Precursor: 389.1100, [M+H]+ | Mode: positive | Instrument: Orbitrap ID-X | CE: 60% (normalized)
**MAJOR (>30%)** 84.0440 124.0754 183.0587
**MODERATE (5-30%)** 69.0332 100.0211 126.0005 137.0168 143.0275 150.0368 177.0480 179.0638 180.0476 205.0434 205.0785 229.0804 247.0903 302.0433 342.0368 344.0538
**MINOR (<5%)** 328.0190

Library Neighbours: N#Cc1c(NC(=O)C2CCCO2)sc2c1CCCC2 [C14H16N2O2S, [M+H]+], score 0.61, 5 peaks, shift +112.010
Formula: C18H20N4O2S2
Groups: amide, nitrile, thioether, thiophene, pyrimidine
Smiles: CCC(Sc1nc(=O)cc(C)[nH]1)C(=O)Nc1sc2c(c1C#N)CCCC2
